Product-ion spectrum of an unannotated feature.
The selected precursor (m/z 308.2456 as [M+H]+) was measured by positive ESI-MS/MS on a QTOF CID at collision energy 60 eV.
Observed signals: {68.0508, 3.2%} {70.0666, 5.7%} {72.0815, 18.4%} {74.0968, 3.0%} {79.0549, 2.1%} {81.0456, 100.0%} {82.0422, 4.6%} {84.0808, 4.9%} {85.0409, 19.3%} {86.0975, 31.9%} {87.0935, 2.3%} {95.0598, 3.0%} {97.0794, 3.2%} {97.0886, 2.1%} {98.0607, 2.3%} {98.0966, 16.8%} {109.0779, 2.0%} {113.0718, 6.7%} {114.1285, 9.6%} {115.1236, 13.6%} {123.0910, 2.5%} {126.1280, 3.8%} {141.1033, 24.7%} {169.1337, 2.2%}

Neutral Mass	307.2372
Precursor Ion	C16H30N5O+
Fragments	141.1033 C7H13N2O+; 86.0975 C5H12N+; 85.0409 C3H5N2O+; 81.0456 C4H5N2+; 72.0815 C4H10N+
Diagnostic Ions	70.0666 = pyrrolinium (proline/pyrrolidine immonium)
Formula	C16H29N5O
Rdbe	5
Groups	tertiary amine, urea, pyrrolidine, pyrazole
Smiles	C(C)N(CC)C1CCN(C(=O)NCc2ccn(C(C)C)n2)C1
